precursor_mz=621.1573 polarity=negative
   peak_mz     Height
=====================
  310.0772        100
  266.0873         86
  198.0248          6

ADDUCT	[2M-H]-
NEUTRAL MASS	311.0827
FORMULA	C14H17NO5S
PRECURSOR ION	C28H33N2O10S2-
INSTRUMENT	Bruker timsTOF Pro 2
COLLISION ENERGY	stepped 20/40/60 eV
CCS	224.7
